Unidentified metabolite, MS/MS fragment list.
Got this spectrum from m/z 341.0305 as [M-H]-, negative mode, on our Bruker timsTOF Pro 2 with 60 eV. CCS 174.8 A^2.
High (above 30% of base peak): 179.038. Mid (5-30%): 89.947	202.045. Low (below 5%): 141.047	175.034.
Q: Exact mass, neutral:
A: 342.0376
Q: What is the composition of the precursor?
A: C13H14ClN4OS2-
Q: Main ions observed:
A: 202.045 C10H8N3S-; 141.047 C8H10Cl-
Q: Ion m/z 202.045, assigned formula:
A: C10H8N3S-
Q: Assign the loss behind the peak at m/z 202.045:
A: C3H6ClNOS
Q: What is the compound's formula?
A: C13H15ClN4OS2
Q: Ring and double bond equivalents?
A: 8
Q: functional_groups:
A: amide; aniline nitrogen; thioether; benzene ring; aryl chloride
Q: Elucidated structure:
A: C(N)(=O)CCSc1nnc(Nc2c(C)cc(C)cc2Cl)s1
